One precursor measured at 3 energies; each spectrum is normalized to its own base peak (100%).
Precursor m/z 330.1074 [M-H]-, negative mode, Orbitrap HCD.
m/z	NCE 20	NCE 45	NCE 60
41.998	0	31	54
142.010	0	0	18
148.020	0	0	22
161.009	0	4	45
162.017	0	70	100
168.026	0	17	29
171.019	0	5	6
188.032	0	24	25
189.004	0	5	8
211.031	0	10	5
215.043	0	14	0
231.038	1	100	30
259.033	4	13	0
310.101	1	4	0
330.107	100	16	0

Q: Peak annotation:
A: 41.998 CNO-
Q: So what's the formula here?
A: C14H16F3N3O3
Q: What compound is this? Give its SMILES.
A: C(F)(F)(F)c1cc(C(=O)NC(C)C(=O)N2CCCC2)c[nH]c1=O
